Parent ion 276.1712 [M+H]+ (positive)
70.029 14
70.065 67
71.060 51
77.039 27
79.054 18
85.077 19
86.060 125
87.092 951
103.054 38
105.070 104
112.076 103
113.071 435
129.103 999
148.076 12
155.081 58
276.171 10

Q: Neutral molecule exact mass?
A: 275.1634
Q: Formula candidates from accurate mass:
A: C15H21N3O2 (+2.0 ppm), C12H22FN3O3 (-2.2 ppm), C14H26ClNO2 (-4.7 ppm); 8 CHNOPSFCl formulas within 10 ppm
Q: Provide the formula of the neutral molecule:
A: C15H21N3O2
Q: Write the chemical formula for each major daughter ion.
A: 155.081 C7H11N2O2+; 129.103 C6H13N2O+; 113.071 C5H9N2O+; 112.076 C6H10NO+; 105.070 C8H9+; 87.092 C4H11N2+; 86.060 C4H8NO+; 70.065 C4H8N+
Q: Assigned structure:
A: CC(=O)N1CCN(C(=O)NCCc2ccccc2)CC1
Q: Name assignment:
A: 4-acetyl-N-(2-phenylethyl)piperazine-1-carboxamide
Q: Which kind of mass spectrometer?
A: Bruker timsTOF Pro 2
Q: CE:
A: 20/40/60 eV combined
Q: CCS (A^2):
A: 163.2
